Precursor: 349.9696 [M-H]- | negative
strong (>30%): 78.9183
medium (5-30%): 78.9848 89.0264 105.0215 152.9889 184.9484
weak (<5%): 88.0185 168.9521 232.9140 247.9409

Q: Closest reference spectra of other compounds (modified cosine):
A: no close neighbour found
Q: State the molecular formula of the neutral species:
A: C11H14BrNO5S
Q: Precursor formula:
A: C11H13BrNO5S-
Q: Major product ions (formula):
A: 247.9409 C7H7BrNO2S-; 89.0264 C3H5O3-; 78.9848 CH3O2S-; 78.9183 Br-
Q: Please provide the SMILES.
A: C(=O)(O)C(C)(O)CNc1c(Br)cccc1S(C)(=O)=O
Q: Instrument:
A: Bruker timsTOF Pro 2
Q: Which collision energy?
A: 60 eV
Q: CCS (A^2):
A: 173.4
